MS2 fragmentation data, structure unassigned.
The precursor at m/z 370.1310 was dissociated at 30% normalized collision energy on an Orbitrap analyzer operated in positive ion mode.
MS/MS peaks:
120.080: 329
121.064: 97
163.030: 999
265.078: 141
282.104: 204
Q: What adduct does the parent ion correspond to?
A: [M+H]+
Q: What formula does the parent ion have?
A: C18H17FN5O3+
Q: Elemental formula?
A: C18H16FN5O3
Q: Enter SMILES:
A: COC(=O)C(Cc1ccccc1)NC(=O)c1cc(F)ccc1-n1cnnn1
